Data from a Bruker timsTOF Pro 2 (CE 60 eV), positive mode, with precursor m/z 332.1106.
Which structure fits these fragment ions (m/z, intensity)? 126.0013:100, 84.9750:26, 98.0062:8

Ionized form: [M+H]+
What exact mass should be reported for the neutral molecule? 331.1024
Major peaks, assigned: 126.0013 C5H4NOS+; 98.0062 C4H4NS+
Q: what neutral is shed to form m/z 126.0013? C8H18N2O2S
Empirical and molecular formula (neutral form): C13H21N3O3S2
Which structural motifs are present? amide; sulfonamide; piperidine
Assigned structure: CCS(=O)(=O)N(C)C1CCN(C(=O)c2csnc2C)CC1
